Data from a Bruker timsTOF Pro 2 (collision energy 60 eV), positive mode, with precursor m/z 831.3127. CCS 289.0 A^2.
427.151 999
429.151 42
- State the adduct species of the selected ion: [2M+Na]+
- Predicted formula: C20H25ClN4O3
